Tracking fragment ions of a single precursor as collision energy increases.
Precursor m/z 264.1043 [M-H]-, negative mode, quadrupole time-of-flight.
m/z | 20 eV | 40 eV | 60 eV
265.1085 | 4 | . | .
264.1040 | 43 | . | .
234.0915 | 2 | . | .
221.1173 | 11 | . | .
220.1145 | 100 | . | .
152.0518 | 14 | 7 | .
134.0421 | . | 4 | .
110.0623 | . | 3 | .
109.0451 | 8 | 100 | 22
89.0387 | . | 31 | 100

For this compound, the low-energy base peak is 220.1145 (C13H15FNO-) and the high-energy base peak is 89.0387 (C7H5-).
1. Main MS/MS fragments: 220.1145 C13H15FNO-, 152.0518 C8H7FNO-, 109.0451 C7H6F-, 89.0387 C7H5-
2. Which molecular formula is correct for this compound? C14H16FNO3
3. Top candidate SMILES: Cc1ccc(C(=O)N2CCC(C)(C(=O)O)C2)cc1F
